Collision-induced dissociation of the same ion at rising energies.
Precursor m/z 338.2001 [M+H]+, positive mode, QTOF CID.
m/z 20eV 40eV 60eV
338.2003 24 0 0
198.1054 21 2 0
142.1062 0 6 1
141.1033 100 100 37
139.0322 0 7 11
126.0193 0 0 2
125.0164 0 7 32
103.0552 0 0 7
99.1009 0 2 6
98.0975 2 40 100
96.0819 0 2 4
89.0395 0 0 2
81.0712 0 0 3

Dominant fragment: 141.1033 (C7H13N2O+) at low energy, 98.0975 (C6H12N+) at high energy.
Candidate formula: C18H28ClN3O
Q: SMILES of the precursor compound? CC(C)(CNC(=O)NCC1CCNCC1)Cc1cccc(Cl)c1
Chemical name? 1-[3-(3-chlorophenyl)-2,2-dimethylpropyl]-3-[(piperidin-4-yl)methyl]urea
